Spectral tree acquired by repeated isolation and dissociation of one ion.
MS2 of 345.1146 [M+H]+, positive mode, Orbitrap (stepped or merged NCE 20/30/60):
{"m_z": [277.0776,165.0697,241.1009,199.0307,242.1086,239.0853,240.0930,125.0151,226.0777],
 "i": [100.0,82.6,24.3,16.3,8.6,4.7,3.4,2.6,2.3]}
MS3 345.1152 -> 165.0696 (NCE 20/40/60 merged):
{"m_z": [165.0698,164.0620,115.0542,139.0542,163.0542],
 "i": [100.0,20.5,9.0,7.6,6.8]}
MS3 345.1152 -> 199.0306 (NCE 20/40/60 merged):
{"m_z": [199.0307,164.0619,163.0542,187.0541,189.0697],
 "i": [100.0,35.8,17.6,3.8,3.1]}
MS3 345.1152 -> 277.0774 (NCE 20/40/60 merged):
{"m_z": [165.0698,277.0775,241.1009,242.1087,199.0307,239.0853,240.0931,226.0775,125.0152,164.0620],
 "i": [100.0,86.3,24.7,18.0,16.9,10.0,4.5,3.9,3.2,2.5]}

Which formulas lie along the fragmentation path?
C22H18ClN2+ -(C9H9ClN2)-> C13H9+
C22H18ClN2+ -(C9H10N2)-> C13H8Cl+
C22H18ClN2+ -(C3H4N2)-> C19H14Cl+
Q: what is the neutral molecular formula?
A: C22H17ClN2
Q: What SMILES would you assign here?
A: Clc1ccccc1C(c1ccccc1)(c1ccccc1)n1ccnc1
Q: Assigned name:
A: clotrimazole
